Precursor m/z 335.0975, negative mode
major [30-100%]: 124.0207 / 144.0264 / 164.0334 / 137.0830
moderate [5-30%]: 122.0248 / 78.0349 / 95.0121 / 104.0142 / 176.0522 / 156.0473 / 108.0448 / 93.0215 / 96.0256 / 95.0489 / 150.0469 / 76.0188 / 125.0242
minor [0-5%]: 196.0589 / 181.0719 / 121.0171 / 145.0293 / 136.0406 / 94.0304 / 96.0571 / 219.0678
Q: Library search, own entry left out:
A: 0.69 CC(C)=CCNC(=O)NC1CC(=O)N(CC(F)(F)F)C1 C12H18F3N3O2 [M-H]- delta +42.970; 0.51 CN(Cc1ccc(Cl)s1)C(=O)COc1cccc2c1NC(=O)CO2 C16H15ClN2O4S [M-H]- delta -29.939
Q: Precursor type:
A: [M-H]-
Q: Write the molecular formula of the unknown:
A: C12H15F3N4O4
Q: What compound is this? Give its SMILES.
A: O(C)C(CC(=O)N1Cc2nnc(C)n2CC1C(=O)O)C(F)(F)F
Q: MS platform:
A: Bruker timsTOF Pro 2
Q: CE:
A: 40 eV
Q: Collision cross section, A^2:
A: 169.7
